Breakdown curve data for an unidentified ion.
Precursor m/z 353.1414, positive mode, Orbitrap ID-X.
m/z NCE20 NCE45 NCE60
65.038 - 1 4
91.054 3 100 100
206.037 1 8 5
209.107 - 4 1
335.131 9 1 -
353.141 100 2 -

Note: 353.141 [C21H22ClN2O+] is the top peak at low CE, replaced by 91.054 [C7H7+] once the energy is high.
Note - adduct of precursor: [M+H]+. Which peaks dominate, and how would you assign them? 91.054 C7H7+. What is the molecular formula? C21H21ClN2O. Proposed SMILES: OC1(c2cc3ccccc3nc2Cl)CCN(Cc2ccccc2)CC1.
